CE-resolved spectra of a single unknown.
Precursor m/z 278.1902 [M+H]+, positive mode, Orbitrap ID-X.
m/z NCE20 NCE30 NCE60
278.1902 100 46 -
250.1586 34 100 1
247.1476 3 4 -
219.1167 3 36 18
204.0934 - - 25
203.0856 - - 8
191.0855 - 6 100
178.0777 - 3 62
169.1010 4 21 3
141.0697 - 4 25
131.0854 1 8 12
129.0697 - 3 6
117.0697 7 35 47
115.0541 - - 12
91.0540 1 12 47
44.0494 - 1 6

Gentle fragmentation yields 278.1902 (C20H24N+) as the main ion, while stronger fragmentation makes 191.0855 (C15H11+) the main ion.
FRAGMENTS	250.1586 C18H20N+, 219.1167 C17H15+, 204.0934 C16H12+, 191.0855 C15H11+, 178.0777 C14H10+, 169.1010 C13H13+, 141.0697 C11H9+, 131.0854 C10H11+
FORMULA	C20H23N
SMILES	CNCCCC12CCC(c3ccccc31)c1ccccc12
NAME	maprotiline
